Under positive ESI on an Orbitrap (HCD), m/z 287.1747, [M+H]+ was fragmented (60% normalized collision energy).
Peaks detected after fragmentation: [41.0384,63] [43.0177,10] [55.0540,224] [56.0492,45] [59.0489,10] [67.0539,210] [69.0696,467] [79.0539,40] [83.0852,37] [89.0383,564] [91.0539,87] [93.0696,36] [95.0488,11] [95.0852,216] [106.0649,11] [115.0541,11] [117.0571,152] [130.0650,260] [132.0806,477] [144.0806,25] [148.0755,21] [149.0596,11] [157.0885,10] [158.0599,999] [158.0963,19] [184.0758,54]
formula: C17H22N2O2
smiles: Cn1c(C(=O)NC2CCOC(C)(C)C2)cc2ccccc21
